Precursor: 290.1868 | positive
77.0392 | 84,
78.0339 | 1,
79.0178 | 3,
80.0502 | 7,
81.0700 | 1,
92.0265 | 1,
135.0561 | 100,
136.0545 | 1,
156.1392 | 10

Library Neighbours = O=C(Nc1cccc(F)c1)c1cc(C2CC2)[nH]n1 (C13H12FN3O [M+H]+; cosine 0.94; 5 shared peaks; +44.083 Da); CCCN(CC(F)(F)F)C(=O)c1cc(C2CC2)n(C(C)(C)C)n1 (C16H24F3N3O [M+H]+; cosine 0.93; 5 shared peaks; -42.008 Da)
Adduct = [M+H]+
Candidate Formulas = C16H23N3O2 (+1.7 ppm), C13H24FN3O3 (-2.2 ppm), C14H28NO3P (-4.0 ppm), C11H24ClN7 (+4.7 ppm), C13H27N3O2S (-9.9 ppm); 9 CHNOPSFCl formulas within 10 ppm
Formula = C16H23N3O2
Fragments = 156.1392 C9H18NO+; 135.0561 C7H7N2O+; 77.0392 C6H5+
Smiles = O=C(c1cc(C2CC2)[nH]n1)N1CCC2(CCOCC2)CC1
Name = 9-(5-cyclopropyl-1H-pyrazole-3-carbonyl)-3-oxa-9-azaspiro[5.5]undecane
Instrument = Bruker timsTOF Pro 2
Collision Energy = 60 eV
Ccs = 173.3
